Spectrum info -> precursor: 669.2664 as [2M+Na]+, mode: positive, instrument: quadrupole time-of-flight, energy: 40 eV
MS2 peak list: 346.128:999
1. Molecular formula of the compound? C17H17N5O2
2. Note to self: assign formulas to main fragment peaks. 346.128 C17H17N5NaO2+
